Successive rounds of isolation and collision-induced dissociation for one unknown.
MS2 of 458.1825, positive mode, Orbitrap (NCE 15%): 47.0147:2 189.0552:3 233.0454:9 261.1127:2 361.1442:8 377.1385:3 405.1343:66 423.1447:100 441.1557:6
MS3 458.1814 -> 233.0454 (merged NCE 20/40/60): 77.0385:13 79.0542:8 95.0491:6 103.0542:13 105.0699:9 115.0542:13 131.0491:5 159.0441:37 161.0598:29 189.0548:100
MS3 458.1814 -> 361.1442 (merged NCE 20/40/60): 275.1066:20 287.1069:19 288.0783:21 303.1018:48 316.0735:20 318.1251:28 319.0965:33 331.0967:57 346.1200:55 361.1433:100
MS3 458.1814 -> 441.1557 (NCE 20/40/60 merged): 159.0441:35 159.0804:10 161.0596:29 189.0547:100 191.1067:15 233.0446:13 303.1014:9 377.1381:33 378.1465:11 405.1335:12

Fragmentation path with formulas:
C24H28NO8+ -(C12H19NO3)-> C12H9O5+
C24H28NO8+ -(CH7NO4)-> C23H21O4+
C24H28NO8+ -(H3N)-> C24H25O8+
Q: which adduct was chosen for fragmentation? [M+NH4]+. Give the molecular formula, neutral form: C24H24O8. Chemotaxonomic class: Depsides and depsidones. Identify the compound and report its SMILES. CC=C(C)c1cc(OC)c(C)c2c1Oc1c(CO)c(O)cc(C(C)=CC(=O)O)c1C(=O)O2. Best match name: Auranticin A. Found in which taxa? Pycnidiophora aurantiaca.
